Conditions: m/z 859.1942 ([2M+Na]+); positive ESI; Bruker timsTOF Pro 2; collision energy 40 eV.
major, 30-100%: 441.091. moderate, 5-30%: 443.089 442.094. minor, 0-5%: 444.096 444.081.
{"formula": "C20H22N2O4S2", "fragments": "441.091 C20H22N2NaO4S2+"}
